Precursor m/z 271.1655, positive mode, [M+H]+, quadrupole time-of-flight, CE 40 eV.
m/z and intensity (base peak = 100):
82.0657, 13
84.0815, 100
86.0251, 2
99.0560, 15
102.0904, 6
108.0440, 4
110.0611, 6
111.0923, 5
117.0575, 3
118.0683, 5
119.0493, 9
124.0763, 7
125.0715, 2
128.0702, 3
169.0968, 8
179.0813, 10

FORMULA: C13H22N2O4
RDBE: 4
GROUPS: amide; carbamate; piperidine
SMILES: CC(C)COC1CCN(C(=O)C2COC(=O)N2)CC1
